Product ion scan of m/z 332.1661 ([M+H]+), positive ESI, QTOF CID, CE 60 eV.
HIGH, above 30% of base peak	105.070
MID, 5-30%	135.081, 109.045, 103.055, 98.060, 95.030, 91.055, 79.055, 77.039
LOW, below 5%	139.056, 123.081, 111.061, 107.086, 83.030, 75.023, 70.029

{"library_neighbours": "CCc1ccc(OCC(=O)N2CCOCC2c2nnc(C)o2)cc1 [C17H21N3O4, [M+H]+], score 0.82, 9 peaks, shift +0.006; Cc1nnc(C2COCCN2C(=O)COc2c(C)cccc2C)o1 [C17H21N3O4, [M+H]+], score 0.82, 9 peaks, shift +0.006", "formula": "C19H22FNO3", "diagnostic_ions": "109.045 = fluorobenzyl", "smiles": "Cc1ccc(C)c(OCCC(=O)NCCOc2ccccc2F)c1"}
